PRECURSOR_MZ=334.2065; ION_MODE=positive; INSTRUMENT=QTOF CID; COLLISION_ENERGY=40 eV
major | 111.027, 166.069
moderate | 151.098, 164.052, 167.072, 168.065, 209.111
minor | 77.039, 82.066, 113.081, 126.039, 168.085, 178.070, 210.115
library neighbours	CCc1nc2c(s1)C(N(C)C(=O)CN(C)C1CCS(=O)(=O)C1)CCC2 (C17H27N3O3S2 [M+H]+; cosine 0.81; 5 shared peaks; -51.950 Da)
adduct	[M+H]+
candidate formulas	C17H27N5S (+1.5 ppm), C9H23F4N9 (-6.1 ppm), C9H26ClF2N9 (+7.3 ppm); 17 CHNOPSFCl formulas within 10 ppm
formula	C17H27N5S
precursor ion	C17H28N5S+
smiles	CC(C)(C)n1ncnc1CN(C)C1CCCc2nc(CC)sc21
